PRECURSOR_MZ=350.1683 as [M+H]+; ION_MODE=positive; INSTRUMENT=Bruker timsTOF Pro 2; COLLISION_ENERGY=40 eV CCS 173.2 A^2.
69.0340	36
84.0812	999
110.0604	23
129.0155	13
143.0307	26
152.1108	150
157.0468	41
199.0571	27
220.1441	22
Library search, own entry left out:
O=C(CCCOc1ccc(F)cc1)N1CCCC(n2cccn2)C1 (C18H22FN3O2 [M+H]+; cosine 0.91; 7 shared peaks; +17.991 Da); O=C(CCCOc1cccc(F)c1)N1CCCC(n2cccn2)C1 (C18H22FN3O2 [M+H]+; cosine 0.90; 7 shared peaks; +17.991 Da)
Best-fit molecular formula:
C18H21F2N3O2
Structurally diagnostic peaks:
84.0812 = tetrahydropyridinium (piperidine type)
Proposed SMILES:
n1cccn1C1CCCN(C(=O)CCCOc2ccc(F)cc2F)C1
Compound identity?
4-(2,4-difluorophenoxy)-1-[3-(1H-pyrazol-1-yl)piperidin-1-yl]butan-1-one
